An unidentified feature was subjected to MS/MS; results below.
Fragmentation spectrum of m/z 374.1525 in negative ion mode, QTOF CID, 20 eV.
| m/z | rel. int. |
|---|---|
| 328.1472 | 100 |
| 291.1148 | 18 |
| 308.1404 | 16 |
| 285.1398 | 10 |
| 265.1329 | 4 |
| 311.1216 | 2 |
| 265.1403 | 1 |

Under [M+HCOO]-, neutral M equals 374.1525 - 44.9982 = 329.1543 Da.
Elemental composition C18H20FN3O2 (+1.0 ppm, RDBE 10), picked from 40 formulas within 10 ppm.
Fragment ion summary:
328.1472 C18H19FN3O2-, loss of formic acid from the adduct (CH2O2)
308.1404 C18H18N3O2-, loss of CH3FO2
285.1398 C17H18FN2O-, loss of C2H3NO3
265.1329 C17H17N2O-, loss of C2H4FNO3
Annotation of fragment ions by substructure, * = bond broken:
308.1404 *c1ccccc1C(C)(C)C(=O)NCc1cccc(NC(N)=O)c1
285.1398 *Nc1cccc(CNC(=O)C(C)(C)c2ccccc2F)c1
265.1329 *Nc1cccc(CNC(=O)C(C)(C)c2ccccc2*)c1
The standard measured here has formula C18H20FN3O2 and structure CC(C)(C(=O)NCc1cccc(NC(N)=O)c1)c1ccccc1F.
